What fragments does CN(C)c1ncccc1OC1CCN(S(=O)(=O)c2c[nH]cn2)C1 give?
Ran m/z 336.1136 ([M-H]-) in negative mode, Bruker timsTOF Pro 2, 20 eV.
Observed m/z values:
strong (>30%): 137.072 198.035 336.114
weak (<5%): 129.984
Ion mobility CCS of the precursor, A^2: 178.1
